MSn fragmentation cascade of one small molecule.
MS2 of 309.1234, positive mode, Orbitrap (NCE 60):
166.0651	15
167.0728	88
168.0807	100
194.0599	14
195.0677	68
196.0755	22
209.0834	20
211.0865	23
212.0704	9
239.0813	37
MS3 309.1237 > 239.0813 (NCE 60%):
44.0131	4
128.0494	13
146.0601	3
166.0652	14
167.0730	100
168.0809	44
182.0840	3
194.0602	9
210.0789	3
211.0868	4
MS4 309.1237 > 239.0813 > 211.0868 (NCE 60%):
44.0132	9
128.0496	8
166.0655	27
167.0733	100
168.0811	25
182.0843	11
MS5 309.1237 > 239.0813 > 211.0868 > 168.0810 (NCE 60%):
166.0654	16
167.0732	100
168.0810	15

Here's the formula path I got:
C18H17N2O3+ -(C4H6O)-> C14H11N2O2+ -(CO)-> C13H11N2O+ -(CHNO)-> C12H10N+
What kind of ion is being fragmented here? [M+H]+
Predicted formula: C18H16N2O3
Annotation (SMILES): O=C(NC1CCOC1)c1cc(-c2ccco2)nc2ccccc12
